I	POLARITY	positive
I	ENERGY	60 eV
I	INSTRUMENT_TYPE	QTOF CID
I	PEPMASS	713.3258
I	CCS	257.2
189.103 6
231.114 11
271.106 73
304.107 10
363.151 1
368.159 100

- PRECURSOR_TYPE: [2M+Na]+
- Which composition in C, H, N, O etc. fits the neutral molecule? C18H23N3O4
- Functional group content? carboxylic acid; amide; benzene ring; pyrrolidine; imidazole
- Structure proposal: N1(C(=O)CCn2c(=O)n(CCC)c3ccccc32)CCCC1C(=O)O
